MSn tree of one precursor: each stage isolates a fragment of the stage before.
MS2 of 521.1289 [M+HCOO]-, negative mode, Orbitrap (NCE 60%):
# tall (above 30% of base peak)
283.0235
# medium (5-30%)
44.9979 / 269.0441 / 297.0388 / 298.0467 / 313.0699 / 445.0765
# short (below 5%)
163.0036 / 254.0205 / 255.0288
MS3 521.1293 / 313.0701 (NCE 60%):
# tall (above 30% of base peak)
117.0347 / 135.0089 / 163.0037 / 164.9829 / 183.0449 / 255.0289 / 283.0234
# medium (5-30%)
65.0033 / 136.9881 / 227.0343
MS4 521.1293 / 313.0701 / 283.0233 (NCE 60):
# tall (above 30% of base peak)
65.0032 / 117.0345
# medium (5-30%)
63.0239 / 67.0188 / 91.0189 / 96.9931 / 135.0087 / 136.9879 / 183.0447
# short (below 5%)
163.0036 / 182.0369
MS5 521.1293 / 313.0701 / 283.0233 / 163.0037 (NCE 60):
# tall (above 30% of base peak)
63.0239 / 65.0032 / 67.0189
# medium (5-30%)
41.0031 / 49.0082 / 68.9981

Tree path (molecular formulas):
C24H25O13-, minus C7H12O7 gives C17H13O6-, minus C2H6 gives C15H7O6-
{"formula": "C23H24O11", "np_class": "Shikimates and Phenylpropanoids > Flavonoids", "smiles": "COc1cc2oc(-c3ccc(OC4OC(CO)C(O)C(O)C4O)cc3)cc(=O)c2c(O)c1OC", "name": "Cirsimarin", "main_family": "Asteraceae"}
